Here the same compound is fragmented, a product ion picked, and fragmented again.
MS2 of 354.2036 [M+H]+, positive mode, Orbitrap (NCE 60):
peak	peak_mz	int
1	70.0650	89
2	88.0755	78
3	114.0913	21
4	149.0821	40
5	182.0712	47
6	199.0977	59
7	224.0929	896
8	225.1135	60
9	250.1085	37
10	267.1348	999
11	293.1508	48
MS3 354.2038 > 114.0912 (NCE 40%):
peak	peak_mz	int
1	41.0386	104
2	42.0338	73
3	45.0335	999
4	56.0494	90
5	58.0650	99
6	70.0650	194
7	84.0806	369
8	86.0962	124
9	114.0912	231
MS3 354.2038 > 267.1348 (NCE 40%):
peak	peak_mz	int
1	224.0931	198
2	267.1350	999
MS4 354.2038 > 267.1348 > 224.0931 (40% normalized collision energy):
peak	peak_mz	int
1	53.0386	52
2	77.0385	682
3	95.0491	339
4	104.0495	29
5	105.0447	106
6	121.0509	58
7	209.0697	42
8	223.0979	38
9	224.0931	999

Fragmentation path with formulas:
C18H24N7O+ -(C12H12N6)-> C6H12NO+
C18H24N7O+ -(C4H9NO)-> C14H15N6+ -(C2H5N)-> C12H10N5+
Formula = C18H23N7O
Smiles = Cn1ncc2c(Nc3ccccc3)nc(N3CCN(CCO)CC3)nc21
